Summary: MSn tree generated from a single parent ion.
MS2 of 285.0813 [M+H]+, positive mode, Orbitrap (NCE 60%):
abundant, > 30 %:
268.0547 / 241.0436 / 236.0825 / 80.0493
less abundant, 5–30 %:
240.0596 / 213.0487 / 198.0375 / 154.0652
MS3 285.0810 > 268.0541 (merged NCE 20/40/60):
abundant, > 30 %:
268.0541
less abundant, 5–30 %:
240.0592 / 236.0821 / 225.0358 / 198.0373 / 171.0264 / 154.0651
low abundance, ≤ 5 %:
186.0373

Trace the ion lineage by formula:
C14H13N4OS+ -(H3N)-> C14H10N3OS+
- Formula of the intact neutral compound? C14H12N4OS
- Class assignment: Organoheterocyclic compounds > Diazanaphthalenes > Benzodiazines
- Propose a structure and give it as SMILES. Cc1ccc2[nH]c(N)nc(=O)c2c1Sc1ccncc1
- What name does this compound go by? Nolatrexed
